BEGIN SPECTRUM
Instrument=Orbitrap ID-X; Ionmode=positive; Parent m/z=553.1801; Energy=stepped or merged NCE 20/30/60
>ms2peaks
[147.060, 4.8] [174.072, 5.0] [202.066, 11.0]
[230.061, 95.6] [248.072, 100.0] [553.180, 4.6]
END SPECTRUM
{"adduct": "[M+H]+", "formula": "C30H22F2N6O3", "class": "Anilides", "groups": "amide, benzene ring, pyridine, pyrazole, aryl fluoride", "smiles": "n1cc(-c2cc3c(cnn3C)cc2Oc2ccc(NC(=O)c3ccc(C)n(-c4ccc(F)cc4)c3=O)cc2F)c[nH]1", "name": "Merestinib"}
